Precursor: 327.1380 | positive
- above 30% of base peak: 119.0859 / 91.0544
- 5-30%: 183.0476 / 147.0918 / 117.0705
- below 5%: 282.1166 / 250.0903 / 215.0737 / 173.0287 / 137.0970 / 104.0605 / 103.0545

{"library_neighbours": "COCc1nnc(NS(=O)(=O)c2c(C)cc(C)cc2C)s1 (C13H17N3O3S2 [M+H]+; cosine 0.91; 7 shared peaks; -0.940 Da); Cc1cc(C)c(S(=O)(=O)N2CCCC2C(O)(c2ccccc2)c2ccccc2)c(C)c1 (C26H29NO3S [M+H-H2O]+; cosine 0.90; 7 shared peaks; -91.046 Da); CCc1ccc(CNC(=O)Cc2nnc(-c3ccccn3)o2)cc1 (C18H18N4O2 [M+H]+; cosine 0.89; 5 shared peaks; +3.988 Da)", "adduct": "[M+H]+", "neutral_mass": "326.1300", "formula": "C15H22N2O4S", "fragments": "119.0859 C9H11+; 117.0705 C9H9+; 91.0544 C7H7+", "smiles": "O(C)C1CC(C(N)=O)N(S(=O)(=O)c2cccc(C(C)C)c2)C1", "instrument": "Bruker timsTOF Pro 2", "collision_energy": "40 eV", "ccs": "175.8"}
